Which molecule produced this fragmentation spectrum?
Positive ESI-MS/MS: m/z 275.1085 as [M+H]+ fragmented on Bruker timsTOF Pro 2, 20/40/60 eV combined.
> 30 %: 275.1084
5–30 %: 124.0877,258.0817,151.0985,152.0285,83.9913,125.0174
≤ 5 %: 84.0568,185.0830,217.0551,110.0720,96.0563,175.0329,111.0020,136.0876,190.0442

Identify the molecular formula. C12H14N6S. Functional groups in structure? aniline nitrogen; nitrile; pyrrolidine. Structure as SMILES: c1(N2CCC(c3n[nH]c(C)n3)C2)snc(C)c1C#N.
